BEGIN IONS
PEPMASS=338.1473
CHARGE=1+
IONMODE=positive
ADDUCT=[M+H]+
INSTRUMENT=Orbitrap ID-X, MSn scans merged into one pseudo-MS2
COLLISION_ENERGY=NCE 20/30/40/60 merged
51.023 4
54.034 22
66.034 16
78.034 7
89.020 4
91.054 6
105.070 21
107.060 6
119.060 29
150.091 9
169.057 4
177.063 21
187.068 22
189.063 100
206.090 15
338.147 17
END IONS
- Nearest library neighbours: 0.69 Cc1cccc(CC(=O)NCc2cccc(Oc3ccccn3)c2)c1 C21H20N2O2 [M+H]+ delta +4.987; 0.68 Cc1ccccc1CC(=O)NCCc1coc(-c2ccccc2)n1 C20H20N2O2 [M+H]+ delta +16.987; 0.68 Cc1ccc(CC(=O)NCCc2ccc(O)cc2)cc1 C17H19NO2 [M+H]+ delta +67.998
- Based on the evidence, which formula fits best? C17H18F3N3O
- Which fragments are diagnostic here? 91.054 = benzyl/tropylium
- What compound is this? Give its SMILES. FC(F)(F)c1cc(C)nc(CCNC(=O)CCc2ccccc2)n1
